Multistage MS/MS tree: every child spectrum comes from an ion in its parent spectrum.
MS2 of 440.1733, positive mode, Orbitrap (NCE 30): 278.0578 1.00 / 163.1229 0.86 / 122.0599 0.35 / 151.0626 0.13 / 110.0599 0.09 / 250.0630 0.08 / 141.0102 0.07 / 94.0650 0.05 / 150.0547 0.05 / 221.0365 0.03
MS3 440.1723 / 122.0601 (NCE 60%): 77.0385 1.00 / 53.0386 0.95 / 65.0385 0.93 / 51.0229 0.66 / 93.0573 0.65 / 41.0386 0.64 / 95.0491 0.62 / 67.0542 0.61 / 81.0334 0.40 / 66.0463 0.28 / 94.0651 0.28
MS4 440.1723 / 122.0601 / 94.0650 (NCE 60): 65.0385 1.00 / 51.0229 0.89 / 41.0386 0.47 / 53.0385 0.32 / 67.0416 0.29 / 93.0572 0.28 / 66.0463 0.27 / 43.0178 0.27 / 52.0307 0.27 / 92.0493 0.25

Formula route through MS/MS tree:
C24H27ClN3O3+, minus C17H19ClN2O2 gives C7H8NO+, minus CO gives C6H8N+
Q: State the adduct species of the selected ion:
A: [M+H]+
Q: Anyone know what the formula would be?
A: C24H26ClN3O3
Q: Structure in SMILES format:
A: O=C(COc1ccc(Cl)cc1)NCC(c1ccco1)N1CCN(c2ccccc2)CC1
